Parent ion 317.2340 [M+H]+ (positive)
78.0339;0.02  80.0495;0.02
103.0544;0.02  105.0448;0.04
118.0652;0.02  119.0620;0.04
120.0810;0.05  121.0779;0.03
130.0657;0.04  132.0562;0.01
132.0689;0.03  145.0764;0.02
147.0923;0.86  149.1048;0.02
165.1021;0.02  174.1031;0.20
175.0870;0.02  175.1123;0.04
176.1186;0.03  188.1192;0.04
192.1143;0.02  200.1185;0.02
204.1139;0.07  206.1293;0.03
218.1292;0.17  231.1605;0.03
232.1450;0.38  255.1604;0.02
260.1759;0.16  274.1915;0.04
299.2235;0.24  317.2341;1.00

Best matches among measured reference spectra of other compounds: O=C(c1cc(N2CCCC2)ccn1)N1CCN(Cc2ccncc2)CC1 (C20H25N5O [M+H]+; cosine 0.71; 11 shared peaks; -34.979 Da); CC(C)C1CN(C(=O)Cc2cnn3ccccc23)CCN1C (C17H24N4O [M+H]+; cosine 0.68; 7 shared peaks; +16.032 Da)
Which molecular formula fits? C18H28N4O
Fragment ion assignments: 299.2235 C18H27N4+; 232.1450 C13H18N3O+; 218.1292 C12H16N3O+; 174.1031 C10H12N3+; 147.0923 C9H11N2+
SMILES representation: CC(C)C1CN(C)CCN1C(=O)c1cc(N2CCCC2)ccn1
Identify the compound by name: 4-methyl-2-(propan-2-yl)-1-[4-(pyrrolidin-1-yl)pyridine-2-carbonyl]piperazine
MS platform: Bruker timsTOF Pro 2
Energy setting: 20/40/60 eV combined
CCS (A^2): 181.3
